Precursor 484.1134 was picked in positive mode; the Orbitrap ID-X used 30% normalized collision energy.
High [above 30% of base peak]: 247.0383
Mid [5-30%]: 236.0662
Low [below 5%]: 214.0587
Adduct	[M+H]+
Neutral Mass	483.1064
Formula	C24H19F2N3O4S
Fragments	247.0383 C14H9F2S+, 214.0587 C14H8F2+
Name	Baloxavir
Smiles	O=C1c2c(O)c(=O)ccn2N(C2c3ccccc3SCc3c2ccc(F)c3F)C2COCCN12
